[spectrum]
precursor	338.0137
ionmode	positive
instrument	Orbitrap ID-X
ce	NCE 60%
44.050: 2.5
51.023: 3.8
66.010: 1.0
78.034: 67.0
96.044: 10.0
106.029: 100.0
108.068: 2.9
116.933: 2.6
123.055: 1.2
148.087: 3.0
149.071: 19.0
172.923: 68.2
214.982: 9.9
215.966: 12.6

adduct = [M+H]+
formula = C13H12BrN3O3
fragments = 172.923 C5H2BrO2+, 106.029 C6H4NO+, 78.034 C5H4N+
smiles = O=C(NCCNC(=O)c1ccc(Br)o1)c1cccnc1
